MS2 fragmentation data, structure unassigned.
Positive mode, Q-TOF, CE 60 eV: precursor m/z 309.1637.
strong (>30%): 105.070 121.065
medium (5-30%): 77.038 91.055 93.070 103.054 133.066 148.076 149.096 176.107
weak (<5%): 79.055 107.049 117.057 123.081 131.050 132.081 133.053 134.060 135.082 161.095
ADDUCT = [M+H]+
NEUTRAL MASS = 308.1558
PRECURSOR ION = C16H25N2O2S+
FRAGMENTS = 149.096 C10H13O+, 148.076 C9H10NO+, 133.066 C9H9O+, 121.065 C8H9O+, 105.070 C8H9+
DIAGNOSTIC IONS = 107.049 = hydroxybenzyl; 91.055 = benzyl/tropylium; 77.038 = phenyl
FORMULA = C16H24N2O2S
RDBE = 6
GROUPS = amide; primary amine; thioether; benzene ring
SMILES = CCOc1ccc2c(c1)CN(C(=O)C(N)CCSC)CC2
